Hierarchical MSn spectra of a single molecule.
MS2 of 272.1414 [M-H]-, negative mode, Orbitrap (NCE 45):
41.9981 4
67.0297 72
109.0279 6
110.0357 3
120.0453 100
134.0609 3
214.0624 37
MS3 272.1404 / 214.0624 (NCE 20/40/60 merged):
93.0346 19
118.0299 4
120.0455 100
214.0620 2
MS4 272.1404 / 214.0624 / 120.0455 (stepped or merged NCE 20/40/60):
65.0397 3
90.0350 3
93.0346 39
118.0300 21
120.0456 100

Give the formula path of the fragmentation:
C15H18N3O2-, minus C4H10 gives C11H8N3O2-
formula: C15H19N3O2
smiles: CC(C)Oc1ccc(C(C)NC(=O)c2cn[nH]c2)cc1
